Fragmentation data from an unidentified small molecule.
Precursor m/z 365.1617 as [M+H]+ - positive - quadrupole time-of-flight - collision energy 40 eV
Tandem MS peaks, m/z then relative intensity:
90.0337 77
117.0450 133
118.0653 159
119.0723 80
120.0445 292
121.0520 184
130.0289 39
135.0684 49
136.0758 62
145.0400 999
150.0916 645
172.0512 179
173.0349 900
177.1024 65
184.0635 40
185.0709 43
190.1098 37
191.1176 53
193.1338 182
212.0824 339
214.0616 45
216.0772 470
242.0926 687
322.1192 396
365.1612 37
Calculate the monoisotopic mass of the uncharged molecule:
364.1535
What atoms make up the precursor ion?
C20H21N4O3+
List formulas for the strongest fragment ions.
242.0926 C13H12N3O2+, 216.0772 C11H10N3O2+, 173.0349 C9H5N2O2+, 150.0916 C9H12NO+, 145.0400 C8H5N2O+
m/z 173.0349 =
C9H5N2O2+
What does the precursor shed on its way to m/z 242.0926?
C7H9NO
Composition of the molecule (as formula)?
C20H20N4O3
Total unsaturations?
13
What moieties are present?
amide, methoxy, aniline nitrogen, benzene ring, piperazine
Report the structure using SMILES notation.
c1cccc2c(C(=O)N3CCN(c4ccccc4OC)CC3)n[nH]c(=O)c12
